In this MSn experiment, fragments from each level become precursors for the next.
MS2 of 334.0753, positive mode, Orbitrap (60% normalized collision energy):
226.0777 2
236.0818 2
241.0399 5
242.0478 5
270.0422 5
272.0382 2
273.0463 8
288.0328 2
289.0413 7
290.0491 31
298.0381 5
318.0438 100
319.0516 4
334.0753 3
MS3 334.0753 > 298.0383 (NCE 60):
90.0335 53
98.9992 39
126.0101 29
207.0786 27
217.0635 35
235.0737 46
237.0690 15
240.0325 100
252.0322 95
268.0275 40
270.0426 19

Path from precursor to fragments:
C16H14ClFN3O2+ -(CH5F)-> C15H9ClN3O2+
ADDUCT: [M+H]+
FORMULA: C16H13ClFN3O2
SMILES: COc1cc2ncnc(Nc3ccc(Cl)cc3F)c2cc1OC
